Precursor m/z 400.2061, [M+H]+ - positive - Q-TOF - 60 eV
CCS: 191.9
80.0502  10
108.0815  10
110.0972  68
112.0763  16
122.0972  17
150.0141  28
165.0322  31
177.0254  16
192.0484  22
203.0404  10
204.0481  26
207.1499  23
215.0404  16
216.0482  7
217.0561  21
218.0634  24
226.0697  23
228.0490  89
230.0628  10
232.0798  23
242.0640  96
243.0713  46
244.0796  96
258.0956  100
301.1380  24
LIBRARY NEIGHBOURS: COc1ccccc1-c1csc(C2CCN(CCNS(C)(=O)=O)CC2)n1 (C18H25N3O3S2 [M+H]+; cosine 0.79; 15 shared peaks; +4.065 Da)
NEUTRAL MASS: 399.1980
FORMULA: C22H29N3O2S
SMILES: C1(c2nc(-c3ccccc3OC)cs2)CCN(C2CCN(C(C)C)C2=O)CC1
